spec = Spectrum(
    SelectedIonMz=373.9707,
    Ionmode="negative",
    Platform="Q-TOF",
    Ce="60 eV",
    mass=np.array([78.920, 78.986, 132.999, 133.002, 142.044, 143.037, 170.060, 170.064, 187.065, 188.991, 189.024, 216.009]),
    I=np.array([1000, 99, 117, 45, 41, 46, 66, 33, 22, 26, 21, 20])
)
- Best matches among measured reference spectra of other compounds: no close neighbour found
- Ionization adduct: [M-H]-
- Determine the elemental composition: C13H14BrNO5S
- What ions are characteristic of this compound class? 78.920 = bromide
- Identify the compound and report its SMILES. CS(=O)(=O)c1cc(C(=O)N2CCCC2C(=O)O)ccc1Br
